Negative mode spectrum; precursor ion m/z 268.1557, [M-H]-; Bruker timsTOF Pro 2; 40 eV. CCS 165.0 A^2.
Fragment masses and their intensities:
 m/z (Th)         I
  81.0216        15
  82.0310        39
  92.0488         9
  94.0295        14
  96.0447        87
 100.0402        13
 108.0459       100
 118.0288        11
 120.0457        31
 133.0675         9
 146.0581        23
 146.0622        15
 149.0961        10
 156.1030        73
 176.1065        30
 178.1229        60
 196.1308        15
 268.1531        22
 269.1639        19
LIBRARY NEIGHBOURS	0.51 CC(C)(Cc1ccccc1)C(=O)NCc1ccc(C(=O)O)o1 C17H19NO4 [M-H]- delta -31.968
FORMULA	C14H23NO4
FRAGMENTS	156.1030 C8H14NO2-, 108.0459 C6H6NO-, 96.0447 C5H6NO-
SMILES	CCOC1CC1C(=O)N1CCCC(CCC(=O)O)C1
